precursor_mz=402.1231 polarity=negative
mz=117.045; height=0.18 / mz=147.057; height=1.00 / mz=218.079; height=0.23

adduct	[M+Cl]-
candidate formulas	C20H21N3O4 (+1.3 ppm), C17H22FN3O5 (-1.8 ppm), C10H22FN9O3S (-3.6 ppm), C18H18FN7O (-5.4 ppm), C15H19F2N7O2 (-8.5 ppm); 77 CHNOPSFCl formulas within 10 ppm
formula	C20H21N3O4
groups	amide; lactam; methoxy; benzene ring
smiles	C(=O)(CCC(=O)Nc1cccc(COC)c1)N1CC(=O)Nc2ccccc21
instrument	Bruker timsTOF Pro 2
collision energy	20/40/60 eV combined
ccs	191.6
